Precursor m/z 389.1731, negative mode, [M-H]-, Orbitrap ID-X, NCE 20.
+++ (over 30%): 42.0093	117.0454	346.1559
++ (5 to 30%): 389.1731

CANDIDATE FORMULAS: C21H22N6O2 (-0.1 ppm), C26H24F2O (+2.2 ppm), C11H31N6O5PS (-2.7 ppm), C15H33Cl2FN4S (+4.3 ppm), C15H32F2N2O3S2 (-4.8 ppm); 54 CHNOPSFCl formulas within 5 ppm
FORMULA: C21H22N6O2
PRECURSOR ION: C21H21N6O2-
NAME: 1-benzoyl-N-[(1-phenyl-1H-1,2,3,4-tetrazol-5-yl)methyl]piperidine-2-carboxamide
SMILES: N1(C(=O)c2ccccc2)CCCCC1C(=O)NCc1nnnn1-c1ccccc1
